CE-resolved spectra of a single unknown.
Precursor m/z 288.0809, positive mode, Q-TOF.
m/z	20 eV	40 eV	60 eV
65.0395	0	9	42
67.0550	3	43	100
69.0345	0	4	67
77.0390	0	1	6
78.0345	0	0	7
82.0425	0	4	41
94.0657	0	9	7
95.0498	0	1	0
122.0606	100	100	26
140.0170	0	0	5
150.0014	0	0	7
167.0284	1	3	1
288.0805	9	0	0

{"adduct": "[M+H]+", "formula": "C14H13N3O2S", "smiles": "Cc1csc2c(=O)n(Cc3ncc(C4CC4)o3)cnc12", "name": "3-[(5-cyclopropyl-1,3-oxazol-2-yl)methyl]-7-methyl-3H,4H-thieno[3,2-d]pyrimidin-4-one"}
